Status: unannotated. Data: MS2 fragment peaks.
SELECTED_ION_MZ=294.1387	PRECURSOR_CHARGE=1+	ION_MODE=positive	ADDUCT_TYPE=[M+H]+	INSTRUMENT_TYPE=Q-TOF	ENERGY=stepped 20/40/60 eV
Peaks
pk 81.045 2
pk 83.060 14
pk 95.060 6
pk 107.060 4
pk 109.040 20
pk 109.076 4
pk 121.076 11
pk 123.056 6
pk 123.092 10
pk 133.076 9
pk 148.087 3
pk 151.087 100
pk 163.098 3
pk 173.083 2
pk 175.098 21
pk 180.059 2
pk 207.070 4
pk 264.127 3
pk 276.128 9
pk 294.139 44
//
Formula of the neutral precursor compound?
C13H19N5OS
Please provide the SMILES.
CC(C)c1nsc(NC2CCOC2c2nccn2C)n1
